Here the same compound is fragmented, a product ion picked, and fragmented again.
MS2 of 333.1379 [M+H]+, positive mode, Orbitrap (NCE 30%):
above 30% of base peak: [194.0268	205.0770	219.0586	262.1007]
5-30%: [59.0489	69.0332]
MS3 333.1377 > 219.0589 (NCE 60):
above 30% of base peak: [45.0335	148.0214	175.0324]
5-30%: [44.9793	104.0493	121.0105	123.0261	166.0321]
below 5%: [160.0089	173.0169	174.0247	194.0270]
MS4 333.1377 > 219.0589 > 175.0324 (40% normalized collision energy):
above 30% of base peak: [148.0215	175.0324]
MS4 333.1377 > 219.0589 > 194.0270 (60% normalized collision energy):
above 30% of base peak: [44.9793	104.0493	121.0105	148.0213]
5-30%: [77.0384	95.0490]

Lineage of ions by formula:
C16H21N4O2S+ -(C5H10N2O)-> C11H11N2OS+ -(C2H4O)-> C9H7N2S+
1. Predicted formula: C16H20N4O2S
2. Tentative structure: CCNC(=O)N1CCN(C(=O)c2nsc3ccc(C)cc23)CC1
